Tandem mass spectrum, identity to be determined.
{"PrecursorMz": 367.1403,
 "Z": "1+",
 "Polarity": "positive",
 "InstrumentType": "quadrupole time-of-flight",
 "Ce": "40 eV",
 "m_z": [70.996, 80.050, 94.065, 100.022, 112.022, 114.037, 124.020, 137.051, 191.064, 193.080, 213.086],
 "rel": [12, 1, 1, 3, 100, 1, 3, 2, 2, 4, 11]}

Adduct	[M+H]+
Formula	C17H20F2N4OS
Smiles	Cc1nc(CN2CC(F)CC2CN(C)C(=O)c2ccncc2F)cs1
